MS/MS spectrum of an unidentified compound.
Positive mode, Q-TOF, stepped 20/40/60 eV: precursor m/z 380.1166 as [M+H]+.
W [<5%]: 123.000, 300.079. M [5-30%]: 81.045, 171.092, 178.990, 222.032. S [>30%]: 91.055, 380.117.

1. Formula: C21H18ClN3O2
2. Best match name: N-[(1-benzyl-1H-pyrazol-4-yl)methyl]-5-chloro-N-methyl-1-benzofuran-2-carboxamide
3. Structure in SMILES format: CN(Cc1cnn(Cc2ccccc2)c1)C(=O)c1cc2cc(Cl)ccc2o1
